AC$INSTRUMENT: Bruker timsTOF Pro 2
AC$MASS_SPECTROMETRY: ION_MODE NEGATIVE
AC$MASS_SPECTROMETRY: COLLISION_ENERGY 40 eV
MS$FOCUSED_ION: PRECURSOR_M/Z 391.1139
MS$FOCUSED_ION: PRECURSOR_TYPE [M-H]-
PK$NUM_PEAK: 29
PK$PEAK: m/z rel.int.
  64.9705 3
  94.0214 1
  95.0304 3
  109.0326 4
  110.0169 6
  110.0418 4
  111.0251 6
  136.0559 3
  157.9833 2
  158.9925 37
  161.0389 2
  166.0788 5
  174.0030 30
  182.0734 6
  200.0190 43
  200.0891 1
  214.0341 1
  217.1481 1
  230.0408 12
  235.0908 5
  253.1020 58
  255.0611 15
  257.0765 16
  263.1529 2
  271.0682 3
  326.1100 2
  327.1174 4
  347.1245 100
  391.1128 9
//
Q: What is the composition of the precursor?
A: C19H20FN2O4S-
Q: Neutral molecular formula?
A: C19H21FN2O4S
Q: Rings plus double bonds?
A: 10
Q: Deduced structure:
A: C1CN(Cc2ccc(C(=O)O)cc2)CCC1NS(=O)(=O)c1ccc(F)cc1
